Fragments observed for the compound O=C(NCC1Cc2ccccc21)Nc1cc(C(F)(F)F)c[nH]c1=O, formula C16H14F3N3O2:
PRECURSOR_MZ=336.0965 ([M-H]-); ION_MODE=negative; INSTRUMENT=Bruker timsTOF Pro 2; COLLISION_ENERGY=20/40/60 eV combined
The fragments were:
135.0008: 30
157.0223: 298 = C6H3F2N2O-
177.0287: 770 = C6H4F3N2O-
183.0018: 113 = C7HF2N2O2-
203.0081: 1000 = C7H2F3N2O2-
336.0967: 25 = C16H13F3N3O2-
Ion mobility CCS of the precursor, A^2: 175.6
